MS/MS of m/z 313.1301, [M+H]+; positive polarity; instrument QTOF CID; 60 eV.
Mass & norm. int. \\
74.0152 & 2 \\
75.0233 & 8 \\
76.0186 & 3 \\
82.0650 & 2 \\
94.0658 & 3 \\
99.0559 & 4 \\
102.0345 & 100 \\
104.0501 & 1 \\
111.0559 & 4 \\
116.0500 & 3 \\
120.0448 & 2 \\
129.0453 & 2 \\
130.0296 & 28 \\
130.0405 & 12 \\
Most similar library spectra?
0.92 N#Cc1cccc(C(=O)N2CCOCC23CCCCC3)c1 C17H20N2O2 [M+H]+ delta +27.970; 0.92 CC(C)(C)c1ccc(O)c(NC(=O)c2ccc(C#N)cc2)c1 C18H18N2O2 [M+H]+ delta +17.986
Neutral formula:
C16H16N4O3
Fragmentation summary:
130.0296 C8H4NO+, 111.0559 C5H7N2O+, 102.0345 C7H4N+, 99.0559 C4H7N2O+, 75.0233 C6H3+
Which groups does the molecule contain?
amide; nitrile; benzene ring; pyrazole
Candidate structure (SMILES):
Cn1cc(OC2COCC2NC(=O)c2ccc(C#N)cc2)cn1
